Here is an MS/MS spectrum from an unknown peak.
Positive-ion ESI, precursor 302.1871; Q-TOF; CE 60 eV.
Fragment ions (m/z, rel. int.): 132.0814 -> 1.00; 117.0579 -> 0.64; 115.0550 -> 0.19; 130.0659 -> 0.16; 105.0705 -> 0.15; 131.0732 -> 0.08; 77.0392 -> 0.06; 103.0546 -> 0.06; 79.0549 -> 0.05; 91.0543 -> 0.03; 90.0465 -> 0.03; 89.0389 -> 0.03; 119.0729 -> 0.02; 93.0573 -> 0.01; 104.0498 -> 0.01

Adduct [M+H]+ -> M = 302.1871 - 1.0073 = 301.1798 Da
15 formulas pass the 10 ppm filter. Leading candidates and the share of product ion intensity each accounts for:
C17H23N3O2 +2.6 ppm, 99%
C10H20FN9O +7.8 ppm, 86%
C12H21F2N7 -9.4 ppm, 86%
Looks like C17H23N3O2 is the answer: fragments fit, +2.6 ppm, RDBE 8.
Formulas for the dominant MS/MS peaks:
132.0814 C9H10N+, loss of C8H14N2O2
131.0732 C9H9N+, loss of C8H15N2O2
130.0659 C9H8N+, loss of C8H16N2O2
117.0579 C8H7N+, loss of C9H17N2O2
115.0550 C9H7+, loss of C8H17N3O2
105.0705 C8H9+, loss of C9H15N3O2
77.0392 C6H5+, loss of C11H19N3O2; phenyl
Matched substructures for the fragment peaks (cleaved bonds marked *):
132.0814 *CN1CCc2ccccc21
131.0732 *CN1CCc2ccccc21
130.0659 *CN1CCc2ccccc21
117.0579 *N1CCc2ccccc21
Record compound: 1-(4-acetyl-2-methylpiperazin-1-yl)-2-(2,3-dihydro-1H-indol-1-yl)ethan-1-one [C17H23N3O2] CC(=O)N1CCN(C(=O)CN2CCc3ccccc32)C(C)C1
